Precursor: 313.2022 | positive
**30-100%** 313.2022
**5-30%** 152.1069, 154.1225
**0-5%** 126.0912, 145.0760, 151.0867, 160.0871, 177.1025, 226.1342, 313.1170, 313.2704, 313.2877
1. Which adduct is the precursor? [M+H]+
2. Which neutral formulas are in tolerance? C18H24N4O (-0.3 ppm), C14H29FO6 (+0.3 ppm), C11H21FN10 (+4.7 ppm); 11 CHNOPSFCl formulas within 5 ppm
3. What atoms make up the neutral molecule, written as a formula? C18H24N4O
4. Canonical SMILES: Cc1ccc2ncnc(NC3CCN(C4CCOC4)CC3)c2c1
5. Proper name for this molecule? 6-methyl-N-[1-(oxolan-3-yl)piperidin-4-yl]quinazolin-4-amine
6. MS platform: Orbitrap ID-X
7. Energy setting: NCE 20
